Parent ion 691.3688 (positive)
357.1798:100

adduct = [2M+Na]+
formula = C18H26N2O4
rdbe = 7
instrument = Bruker timsTOF Pro 2
collision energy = 60 eV
ccs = 260.3
